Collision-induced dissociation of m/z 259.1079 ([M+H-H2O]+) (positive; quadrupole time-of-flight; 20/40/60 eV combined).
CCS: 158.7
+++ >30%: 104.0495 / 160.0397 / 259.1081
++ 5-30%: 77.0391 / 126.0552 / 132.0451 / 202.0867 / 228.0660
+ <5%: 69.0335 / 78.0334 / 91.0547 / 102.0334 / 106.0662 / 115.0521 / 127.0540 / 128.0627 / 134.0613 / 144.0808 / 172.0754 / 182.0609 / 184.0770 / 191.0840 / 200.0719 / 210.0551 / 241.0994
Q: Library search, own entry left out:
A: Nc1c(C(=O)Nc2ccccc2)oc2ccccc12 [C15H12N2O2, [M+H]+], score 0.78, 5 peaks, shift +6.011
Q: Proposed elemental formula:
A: C14H16N2O4
Q: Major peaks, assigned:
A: 228.0660 C13H10NO3+, 202.0867 C12H12NO2+, 182.0609 C12H8NO+, 160.0397 C9H6NO2+, 132.0451 C8H6NO+, 126.0552 C6H8NO2+, 104.0495 C7H6N+, 77.0391 C6H5+
Q: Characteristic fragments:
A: 77.0391 = phenyl
Q: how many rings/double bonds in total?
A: 8
Q: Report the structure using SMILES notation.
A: CNC(=O)C1(C(=O)Nc2cc(C(=O)O)ccc2C)CC1
